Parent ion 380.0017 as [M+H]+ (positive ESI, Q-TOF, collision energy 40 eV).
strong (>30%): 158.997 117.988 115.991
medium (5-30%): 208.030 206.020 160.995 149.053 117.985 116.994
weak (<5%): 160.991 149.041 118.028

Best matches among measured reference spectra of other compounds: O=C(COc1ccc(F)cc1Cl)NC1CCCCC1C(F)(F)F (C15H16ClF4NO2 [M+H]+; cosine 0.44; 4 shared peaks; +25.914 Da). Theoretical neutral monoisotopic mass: 378.9938. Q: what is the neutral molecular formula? C13H9Cl2F2N3O4. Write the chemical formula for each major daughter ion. 118.028 C7H4NO+. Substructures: amide; benzene ring; pyrimidine; aryl chloride. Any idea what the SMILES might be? O=C(Cn1cc(Cl)c(=O)[nH]c1=O)Nc1ccc(OC(F)F)c(Cl)c1.
